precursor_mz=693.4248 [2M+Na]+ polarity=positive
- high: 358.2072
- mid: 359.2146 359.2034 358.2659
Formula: C16H28F3N3O
Assigned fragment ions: 358.2072 C16H28F3N3NaO+
MS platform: Bruker timsTOF Pro 2
Energy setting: 20 eV
CCS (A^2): 250.9
